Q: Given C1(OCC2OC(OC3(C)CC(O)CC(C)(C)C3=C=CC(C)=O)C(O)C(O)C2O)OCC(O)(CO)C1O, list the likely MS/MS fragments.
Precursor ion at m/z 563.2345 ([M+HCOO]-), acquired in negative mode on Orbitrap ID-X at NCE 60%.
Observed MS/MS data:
[59.013,100] [89.024,75] [71.013,52] [99.008,38] [101.024,23] [73.029,22] [85.029,5] [113.024,4]
